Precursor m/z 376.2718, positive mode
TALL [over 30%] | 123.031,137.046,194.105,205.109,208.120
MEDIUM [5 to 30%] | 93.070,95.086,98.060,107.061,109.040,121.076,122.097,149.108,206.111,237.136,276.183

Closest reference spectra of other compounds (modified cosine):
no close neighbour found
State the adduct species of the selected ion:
[M+H]+
Neutral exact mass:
375.2634
Give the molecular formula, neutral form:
C20H33N5O2
What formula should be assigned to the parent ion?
C20H34N5O2+
Assign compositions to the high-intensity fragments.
237.136 C11H17N4O2+; 208.120 C9H14N5O+; 205.109 C10H13N4O+; 194.105 C8H12N5O+; 122.097 C8H12N+; 121.076 C7H9N2+; 98.060 C5H8NO+; 93.070 C7H9+
Annotated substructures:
amide; methoxy; piperidine; pyrrolidine
Translate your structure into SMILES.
COCC1(C)CCN(c2nnc(C(=O)N3CCCC3)n2CCC2CC2)CC1
Which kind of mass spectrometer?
Bruker timsTOF Pro 2
Energy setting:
60 eV
Collision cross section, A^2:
195.8
